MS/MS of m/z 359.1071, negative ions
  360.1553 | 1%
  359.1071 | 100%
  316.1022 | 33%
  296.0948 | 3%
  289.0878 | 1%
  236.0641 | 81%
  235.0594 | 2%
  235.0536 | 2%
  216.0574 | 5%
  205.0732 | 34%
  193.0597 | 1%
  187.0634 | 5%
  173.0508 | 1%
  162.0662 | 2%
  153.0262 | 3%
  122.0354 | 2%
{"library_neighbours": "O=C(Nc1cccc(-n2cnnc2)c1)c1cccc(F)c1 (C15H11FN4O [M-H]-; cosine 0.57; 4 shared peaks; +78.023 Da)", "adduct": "[M-H]-", "formula": "C16H14F2N6O2", "smiles": "Cn1cc(N2CC(c3nc(-c4ccc(C(F)F)nc4)no3)CC2=O)cn1", "instrument": "Bruker timsTOF Pro 2", "collision_energy": "20 eV", "ccs": "187.7"}
